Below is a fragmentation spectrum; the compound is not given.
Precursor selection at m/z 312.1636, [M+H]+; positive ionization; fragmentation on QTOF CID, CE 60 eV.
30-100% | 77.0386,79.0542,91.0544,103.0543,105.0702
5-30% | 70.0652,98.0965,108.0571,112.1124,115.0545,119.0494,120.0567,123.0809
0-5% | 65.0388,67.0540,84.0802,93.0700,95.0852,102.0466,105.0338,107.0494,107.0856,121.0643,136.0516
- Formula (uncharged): C16H25NO3S
- Does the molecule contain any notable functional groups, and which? methoxy, sulfonamide, benzene ring, piperidine
- Elucidated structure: COc1cc(C)cc(C)c1S(=O)(=O)N1CC(C)CC(C)C1
